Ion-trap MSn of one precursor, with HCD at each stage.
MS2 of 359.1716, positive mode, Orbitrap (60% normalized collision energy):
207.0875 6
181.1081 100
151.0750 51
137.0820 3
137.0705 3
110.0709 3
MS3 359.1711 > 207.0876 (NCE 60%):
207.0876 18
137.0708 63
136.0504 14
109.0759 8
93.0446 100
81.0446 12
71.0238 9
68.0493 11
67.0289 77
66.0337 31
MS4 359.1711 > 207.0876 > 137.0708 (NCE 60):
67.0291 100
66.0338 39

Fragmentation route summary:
C18H23N4O4+ -(C9H12O2)-> C9H11N4O2+
ADDUCT	[M+H]+
FORMULA	C18H22N4O4
SMILES	COc1ccc(CC(=O)Nc2cc(N3CCOCC3)ncn2)cc1OC
